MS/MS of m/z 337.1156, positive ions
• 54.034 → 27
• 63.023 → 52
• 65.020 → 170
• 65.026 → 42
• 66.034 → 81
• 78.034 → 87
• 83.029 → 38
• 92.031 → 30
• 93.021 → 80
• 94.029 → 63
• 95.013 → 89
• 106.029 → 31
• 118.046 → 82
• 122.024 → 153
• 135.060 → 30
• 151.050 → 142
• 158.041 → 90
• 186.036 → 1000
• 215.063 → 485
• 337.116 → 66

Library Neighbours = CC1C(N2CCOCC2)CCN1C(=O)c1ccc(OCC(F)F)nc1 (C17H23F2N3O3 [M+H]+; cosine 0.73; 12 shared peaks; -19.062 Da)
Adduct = [M+H]+
Neutral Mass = 336.1086
Formula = C17H15F3N2O2
Fragments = 215.063 C9H9F2N2O2+; 186.036 C8H6F2NO2+; 158.041 C7H6F2NO+; 151.050 C7H7N2O2+; 122.024 C6H4NO2+; 78.034 C5H4N+; 66.034 C4H4N+; 65.020 C2H3F2+
Smiles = O=C(c1ccc(OCC(F)F)nc1)N1CCC1c1cccc(F)c1
Name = 2-(2,2-difluoroethoxy)-5-[2-(3-fluorophenyl)azetidine-1-carbonyl]pyridine
Instrument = Orbitrap ID-X, MSn scans merged into one pseudo-MS2
Collision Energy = NCE 20/30/40/60 merged
